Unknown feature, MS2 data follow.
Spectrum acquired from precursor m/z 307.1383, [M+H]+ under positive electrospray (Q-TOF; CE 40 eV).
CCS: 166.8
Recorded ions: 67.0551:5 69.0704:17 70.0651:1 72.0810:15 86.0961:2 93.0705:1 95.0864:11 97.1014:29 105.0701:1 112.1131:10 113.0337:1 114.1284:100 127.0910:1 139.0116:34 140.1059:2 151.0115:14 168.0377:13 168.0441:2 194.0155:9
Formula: C12H17F3N4O2
Smiles: CCCC1(CNC(=O)NCc2nc(C(F)(F)F)no2)CC1
